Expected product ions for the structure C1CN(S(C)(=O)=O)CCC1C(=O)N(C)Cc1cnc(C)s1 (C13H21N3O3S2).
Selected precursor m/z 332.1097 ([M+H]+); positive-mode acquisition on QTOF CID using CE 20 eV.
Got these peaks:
strong (>30%): 112.0223 [C5H6NS+] 332.1106 [C13H22N3O3S2+]
medium (5-30%): 162.0590 [C6H12NO2S+] 190.0538 [C7H12NO3S+] 219.0806 [C8H15N2O3S+] 221.0960 [C8H17N2O3S+]
